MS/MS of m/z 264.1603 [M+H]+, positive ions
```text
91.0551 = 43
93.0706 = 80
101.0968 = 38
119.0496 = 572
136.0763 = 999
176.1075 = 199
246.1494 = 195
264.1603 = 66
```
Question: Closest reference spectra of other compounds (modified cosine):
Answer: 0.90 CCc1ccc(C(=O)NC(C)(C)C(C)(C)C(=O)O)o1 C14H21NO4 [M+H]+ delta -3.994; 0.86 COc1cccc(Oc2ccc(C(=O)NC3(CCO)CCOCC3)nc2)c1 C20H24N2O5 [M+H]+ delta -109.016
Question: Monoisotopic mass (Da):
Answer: 263.1521
Question: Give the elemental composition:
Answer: C15H21NO3
Question: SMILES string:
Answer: Cc1cccc(C(=O)NC(C)(C)C(C)(C)C(=O)O)c1
Question: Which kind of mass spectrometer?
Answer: Bruker timsTOF Pro 2
Question: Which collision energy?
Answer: 20 eV
Question: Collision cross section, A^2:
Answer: 161.1
